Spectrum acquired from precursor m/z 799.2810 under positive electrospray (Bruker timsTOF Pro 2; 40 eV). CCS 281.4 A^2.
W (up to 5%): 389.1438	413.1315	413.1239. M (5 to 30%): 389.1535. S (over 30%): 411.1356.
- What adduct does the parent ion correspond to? [2M+Na]+
- Which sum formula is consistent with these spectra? C20H24N2O4S
